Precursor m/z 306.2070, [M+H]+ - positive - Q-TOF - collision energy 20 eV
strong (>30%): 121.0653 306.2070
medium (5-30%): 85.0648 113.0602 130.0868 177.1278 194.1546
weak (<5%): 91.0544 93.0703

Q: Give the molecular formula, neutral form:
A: C18H27NO3
Q: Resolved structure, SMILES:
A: C1(C(=O)NC(Cc2ccccc2OC)C(C)C)CCOCC1
Q: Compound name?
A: N-[1-(2-methoxyphenyl)-3-methylbutan-2-yl]oxane-4-carboxamide
